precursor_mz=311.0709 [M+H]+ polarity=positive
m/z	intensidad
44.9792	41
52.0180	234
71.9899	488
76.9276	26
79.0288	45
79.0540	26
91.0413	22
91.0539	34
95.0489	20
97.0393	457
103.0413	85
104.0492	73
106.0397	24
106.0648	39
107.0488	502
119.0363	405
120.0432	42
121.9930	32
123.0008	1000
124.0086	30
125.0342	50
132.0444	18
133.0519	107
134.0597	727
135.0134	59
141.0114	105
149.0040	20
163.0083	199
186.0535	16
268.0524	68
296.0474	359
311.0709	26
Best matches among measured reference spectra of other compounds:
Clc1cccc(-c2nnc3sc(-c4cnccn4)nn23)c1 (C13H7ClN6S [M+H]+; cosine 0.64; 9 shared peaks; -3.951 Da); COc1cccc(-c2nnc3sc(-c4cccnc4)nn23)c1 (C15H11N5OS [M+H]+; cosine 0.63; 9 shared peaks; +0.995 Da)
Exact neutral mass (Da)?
310.0637
From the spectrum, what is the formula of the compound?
C14H10N6OS
Annotated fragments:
296.0474 C13H8N6OS+; 107.0488 C7H7O+; 91.0539 C7H7+; 79.0288 C4H3N2+
Precursor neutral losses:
CH3 (a methyl radical) to 296.0474
Suggested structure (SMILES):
COc1ccccc1-c1nnc2sc(-c3cnccn3)nn12
Instrument:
Orbitrap ID-X
CE:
60% (normalized)
